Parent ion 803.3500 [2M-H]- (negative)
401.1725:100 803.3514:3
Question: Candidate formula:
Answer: C21H26N2O6
Question: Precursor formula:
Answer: C42H51N4O12-
Question: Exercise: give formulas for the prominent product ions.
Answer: 401.1725 C21H25N2O6-
Question: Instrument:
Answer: Bruker timsTOF Pro 2
Question: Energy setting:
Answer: 20 eV
Question: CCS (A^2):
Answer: 272.8
